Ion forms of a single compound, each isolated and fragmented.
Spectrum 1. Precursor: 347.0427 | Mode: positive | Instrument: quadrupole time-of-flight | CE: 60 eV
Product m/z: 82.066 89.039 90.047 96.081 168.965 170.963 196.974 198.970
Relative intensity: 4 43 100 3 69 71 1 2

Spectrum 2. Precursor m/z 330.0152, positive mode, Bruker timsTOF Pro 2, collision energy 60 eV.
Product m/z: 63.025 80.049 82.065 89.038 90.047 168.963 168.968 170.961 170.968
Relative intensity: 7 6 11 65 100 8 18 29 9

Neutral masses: 346.0354 from 347.0427 as [M+H]+; 346.0345 from 330.0152 as [M+H-NH3]+.
Which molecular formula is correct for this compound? C13H19BrN2O2S
Fragmentation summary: from the [M+H-NH3]+ precursor, 168.963 C7H6Br+, 90.047 C7H6+, 89.038 C7H5+, 82.065 C5H8N+, 80.049 C5H6N+
Any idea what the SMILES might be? Cc1cc(S(=O)(=O)N2CCC(N)CC2C)ccc1Br
